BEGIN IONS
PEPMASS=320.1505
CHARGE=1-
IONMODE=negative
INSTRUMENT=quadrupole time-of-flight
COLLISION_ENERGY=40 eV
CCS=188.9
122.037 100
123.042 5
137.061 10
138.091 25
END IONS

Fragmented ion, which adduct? [M-H]-. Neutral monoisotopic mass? 321.1576. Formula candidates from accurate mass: C17H23NO5 (+0.5 ppm), C12H24ClN5O3 (+3.1 ppm), C10H20F5N5O (-3.2 ppm), C12H24ClF4N3 (-5.3 ppm); 26 CHNOPSFCl formulas within 10 ppm. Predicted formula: C17H23NO5. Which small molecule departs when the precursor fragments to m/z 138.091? C9H10O4. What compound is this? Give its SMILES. COc1cc(C)ccc1OCCC(=O)N1CCCC(C(=O)O)C1.
